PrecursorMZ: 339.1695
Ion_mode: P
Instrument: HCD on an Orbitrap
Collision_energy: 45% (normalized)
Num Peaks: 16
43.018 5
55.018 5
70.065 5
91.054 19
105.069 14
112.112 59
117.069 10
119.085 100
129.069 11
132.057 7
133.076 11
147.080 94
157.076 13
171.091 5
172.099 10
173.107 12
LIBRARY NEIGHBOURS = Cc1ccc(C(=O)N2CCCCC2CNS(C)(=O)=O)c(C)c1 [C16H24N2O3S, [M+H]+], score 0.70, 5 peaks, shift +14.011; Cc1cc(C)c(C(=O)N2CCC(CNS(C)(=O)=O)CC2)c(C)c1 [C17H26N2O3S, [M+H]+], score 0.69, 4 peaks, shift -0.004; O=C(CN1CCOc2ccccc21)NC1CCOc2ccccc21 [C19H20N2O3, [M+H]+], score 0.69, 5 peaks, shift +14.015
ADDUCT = [M+H]+
FORMULA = C20H22N2O3
RDBE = 11
SMILES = CC(=O)OC(COc1cccc(C)c1)Cn1c(C)nc2ccccc21
